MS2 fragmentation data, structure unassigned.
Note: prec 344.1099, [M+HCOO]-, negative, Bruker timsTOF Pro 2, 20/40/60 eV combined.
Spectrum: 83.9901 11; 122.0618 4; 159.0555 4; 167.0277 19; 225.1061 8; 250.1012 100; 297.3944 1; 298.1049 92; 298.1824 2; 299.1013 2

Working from [M+HCOO]-: M = 344.1099 - 44.9982 = 299.1117 Da.
Of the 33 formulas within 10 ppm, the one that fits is C13H21N3OS2 (-3.0 ppm, RDBE 5).
Proposed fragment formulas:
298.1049 C13H20N3OS2-, loss of formic acid from the adduct (CH2O2)
250.1012 C12H16N3OS-, loss of C2H6O2S
167.0277 C7H7N2OS-, loss of C7H15NO2S
83.9901 C3H2NS-, loss of C11H20N2O3S
These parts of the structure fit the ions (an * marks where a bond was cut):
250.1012 *C1(CNC(=O)NC(CC)c2nccs2)CCC1
167.0277 *C(=O)NC(CC)c1nccs1
83.9901 *c1nccs1
We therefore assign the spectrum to CCC(NC(=O)NCC1(SC)CCC1)c1nccs1, a compound of formula C13H21N3OS2.
